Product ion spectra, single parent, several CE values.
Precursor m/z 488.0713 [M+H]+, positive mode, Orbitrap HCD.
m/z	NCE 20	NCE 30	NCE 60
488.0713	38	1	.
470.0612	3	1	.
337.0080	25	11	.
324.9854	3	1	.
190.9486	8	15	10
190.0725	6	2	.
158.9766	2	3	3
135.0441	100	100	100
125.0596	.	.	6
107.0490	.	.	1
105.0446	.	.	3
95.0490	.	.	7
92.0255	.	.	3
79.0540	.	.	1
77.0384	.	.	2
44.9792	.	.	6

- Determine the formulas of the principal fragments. 337.0080 C14H11Cl2N4S+; 190.9486 C7H5Cl2S+; 135.0441 C8H7O2+
- Assigned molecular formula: C22H19Cl2N5O2S
- Propose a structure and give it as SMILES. COc1ccc(C(=O)NCCc2nnc3ccc(SCc4ccc(Cl)cc4Cl)nn23)cc1
